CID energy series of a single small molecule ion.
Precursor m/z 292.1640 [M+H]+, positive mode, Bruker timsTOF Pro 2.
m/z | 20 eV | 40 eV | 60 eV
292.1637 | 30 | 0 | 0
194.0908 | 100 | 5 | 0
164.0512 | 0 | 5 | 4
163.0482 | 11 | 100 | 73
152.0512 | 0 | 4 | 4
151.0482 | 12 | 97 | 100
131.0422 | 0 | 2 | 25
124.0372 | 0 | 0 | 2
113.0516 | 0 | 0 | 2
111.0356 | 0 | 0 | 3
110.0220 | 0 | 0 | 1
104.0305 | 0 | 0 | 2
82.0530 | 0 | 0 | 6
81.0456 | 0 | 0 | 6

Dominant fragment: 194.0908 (C7H11F3N3+) at low energy, 151.0482 (C5H6F3N2+) at high energy.
fragments	194.0908 C7H11F3N3+, 163.0482 C6H6F3N2+, 151.0482 C5H6F3N2+
formula	C13H20F3N3O
smiles	CN(Cc1nccn1CC(F)(F)F)C(=O)CC(C)(C)C
